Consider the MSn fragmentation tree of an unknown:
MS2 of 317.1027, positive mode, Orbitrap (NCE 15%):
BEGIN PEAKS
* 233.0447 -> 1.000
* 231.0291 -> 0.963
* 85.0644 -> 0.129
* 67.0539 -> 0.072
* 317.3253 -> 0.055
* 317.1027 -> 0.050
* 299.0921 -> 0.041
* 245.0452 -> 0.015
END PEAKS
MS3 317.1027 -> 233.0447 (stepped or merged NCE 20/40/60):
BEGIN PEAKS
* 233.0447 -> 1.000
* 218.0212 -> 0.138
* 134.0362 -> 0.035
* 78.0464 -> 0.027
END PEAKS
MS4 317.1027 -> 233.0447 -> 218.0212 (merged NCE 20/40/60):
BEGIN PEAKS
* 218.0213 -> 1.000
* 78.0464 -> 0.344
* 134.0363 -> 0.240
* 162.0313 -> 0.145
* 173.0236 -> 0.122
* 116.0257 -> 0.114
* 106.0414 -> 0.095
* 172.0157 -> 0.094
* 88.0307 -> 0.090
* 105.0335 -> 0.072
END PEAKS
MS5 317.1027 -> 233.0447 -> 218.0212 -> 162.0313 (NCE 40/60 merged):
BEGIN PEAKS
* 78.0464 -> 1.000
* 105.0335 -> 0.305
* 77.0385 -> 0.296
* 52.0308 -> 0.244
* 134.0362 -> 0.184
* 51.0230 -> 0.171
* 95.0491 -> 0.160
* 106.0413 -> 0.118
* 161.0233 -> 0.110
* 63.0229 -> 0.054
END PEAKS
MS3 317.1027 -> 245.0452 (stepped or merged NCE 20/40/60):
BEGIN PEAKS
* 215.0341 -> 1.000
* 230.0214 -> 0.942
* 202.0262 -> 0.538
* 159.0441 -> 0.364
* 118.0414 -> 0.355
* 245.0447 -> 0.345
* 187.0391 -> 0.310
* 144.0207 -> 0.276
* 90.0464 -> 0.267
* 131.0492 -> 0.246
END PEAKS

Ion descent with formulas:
C17H17O6+ -(C5H8O)-> C12H9O5+ -(CH3)-> C11H6O5+ -(C2O2)-> C9H6O3+
C17H17O6+ -(C4H8O)-> C13H9O5+
Determine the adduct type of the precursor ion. [M+H]+. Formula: C17H16O6. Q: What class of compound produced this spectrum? Coumarins and derivatives / Furanocoumarins. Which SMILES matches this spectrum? c12occc1c(OC)c1ccc(=O)oc1c2OCC1OC1(C)C. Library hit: Byakangelicol.
